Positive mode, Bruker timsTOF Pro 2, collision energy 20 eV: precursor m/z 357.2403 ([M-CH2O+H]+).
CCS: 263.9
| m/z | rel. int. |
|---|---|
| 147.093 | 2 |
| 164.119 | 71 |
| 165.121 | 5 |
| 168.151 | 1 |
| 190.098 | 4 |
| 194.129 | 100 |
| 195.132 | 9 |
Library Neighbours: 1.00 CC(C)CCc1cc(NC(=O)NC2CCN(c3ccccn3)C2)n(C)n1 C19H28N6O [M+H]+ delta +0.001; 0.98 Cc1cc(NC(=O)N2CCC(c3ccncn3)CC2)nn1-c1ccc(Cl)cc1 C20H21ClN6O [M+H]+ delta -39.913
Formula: C20H30N6O2
Fragments: 194.129 C10H16N3O+, 164.119 C9H14N3+
Smiles: COc1ccc(CN2CCC(CNC(=O)NC(C)c3nncn3C)CC2)cc1
